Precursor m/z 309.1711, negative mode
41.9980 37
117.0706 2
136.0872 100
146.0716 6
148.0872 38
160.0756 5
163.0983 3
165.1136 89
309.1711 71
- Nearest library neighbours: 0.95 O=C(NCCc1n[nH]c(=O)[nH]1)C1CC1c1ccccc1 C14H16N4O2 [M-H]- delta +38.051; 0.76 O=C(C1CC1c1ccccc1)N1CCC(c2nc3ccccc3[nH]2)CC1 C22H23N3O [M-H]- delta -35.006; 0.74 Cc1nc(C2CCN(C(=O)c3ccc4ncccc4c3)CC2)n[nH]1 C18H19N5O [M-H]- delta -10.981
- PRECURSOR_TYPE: [M-H]-
- Formula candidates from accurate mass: C13H22F4N4 (+1.0 ppm), C14H27FO6 (-2.5 ppm), C18H22N4O (-3.2 ppm), C11H27N4O4P (+4.5 ppm); 12 CHNOPSFCl formulas within 5 ppm
- MolecularFormula: C18H22N4O
- What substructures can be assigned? amide, benzene ring, piperidine
- SMILES: Cc1nc(C2CCN(C(=O)C3(c4ccccc4)CC3)CC2)n[nH]1
- Which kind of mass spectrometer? Orbitrap ID-X
- Which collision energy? NCE 45%
